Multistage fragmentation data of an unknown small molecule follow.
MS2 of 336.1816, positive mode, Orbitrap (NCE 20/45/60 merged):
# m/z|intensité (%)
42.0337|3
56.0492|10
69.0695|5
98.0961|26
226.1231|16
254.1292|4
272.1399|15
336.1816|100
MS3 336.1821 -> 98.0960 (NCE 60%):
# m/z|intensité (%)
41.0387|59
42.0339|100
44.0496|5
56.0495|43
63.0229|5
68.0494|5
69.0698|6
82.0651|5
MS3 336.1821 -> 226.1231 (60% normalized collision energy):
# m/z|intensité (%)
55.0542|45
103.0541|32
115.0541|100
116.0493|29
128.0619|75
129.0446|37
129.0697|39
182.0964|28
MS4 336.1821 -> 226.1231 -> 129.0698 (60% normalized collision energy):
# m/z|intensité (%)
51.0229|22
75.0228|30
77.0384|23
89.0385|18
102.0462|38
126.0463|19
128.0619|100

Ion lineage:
C19H22N5O+ -(C13H10N4O)-> C6H12N+
Q: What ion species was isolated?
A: [M+H]+
Q: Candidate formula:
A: C19H21N5O
Q: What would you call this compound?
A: 1-(3-CYCLOPROPYL-1,2,4-OXADIAZOL-5-YL)-4-(4-METHYLPIPERIDIN-1-YL)PHTHALAZINE
Q: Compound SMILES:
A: CC1CCN(c2nnc(-c3nc(C4CC4)no3)c3ccccc23)CC1
